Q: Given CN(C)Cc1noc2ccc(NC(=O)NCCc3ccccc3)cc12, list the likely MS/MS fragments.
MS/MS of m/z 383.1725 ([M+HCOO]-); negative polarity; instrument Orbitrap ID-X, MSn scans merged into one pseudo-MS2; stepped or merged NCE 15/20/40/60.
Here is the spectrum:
{"mz": [41.9983, 44.9977, 132.0328, 143.0251, 220.0766, 235.0874, 279.1009, 337.1660],
 "rel_int": [28, 134, 1000, 25, 26, 22, 555, 338],
 "ann": ["CNO-", "", "C7H4N2O-", "C8H3N2O-", "", "", "", "C19H21N4O2-"]}
